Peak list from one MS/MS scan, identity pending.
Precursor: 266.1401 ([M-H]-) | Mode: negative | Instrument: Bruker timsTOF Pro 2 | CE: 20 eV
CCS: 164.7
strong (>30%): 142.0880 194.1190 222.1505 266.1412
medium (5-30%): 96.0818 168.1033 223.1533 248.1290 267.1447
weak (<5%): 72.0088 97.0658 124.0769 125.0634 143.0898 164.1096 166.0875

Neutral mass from [M-H]-: 266.1401 + 1.0073 = 267.1474 Da.
Formula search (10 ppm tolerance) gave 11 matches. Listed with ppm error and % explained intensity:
C14H21NO4 +1.2 ppm, 84%
C7H21N7O2S -1.4 ppm, 86%
C9H22ClN5O2 +4.4 ppm, 80%
C8H22N5O3P +5.1 ppm, 85%
Equal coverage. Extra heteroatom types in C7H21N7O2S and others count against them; C14H21NO4 stands (+1.2 ppm, RDBE 5).
Explained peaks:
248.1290 C14H18NO3-, loss of water (H2O)
222.1505 C13H20NO2-, loss of carbon dioxide (CO2)
194.1190 C11H16NO2-, loss of C3H4O2
142.0880 C7H12NO2-, loss of C7H8O2
96.0818 C6H10N-, loss of C8H10O4
The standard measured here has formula C14H21NO4 and structure CCC1CCC(C(=O)NC2CC2C2CC2C(=O)O)O1.
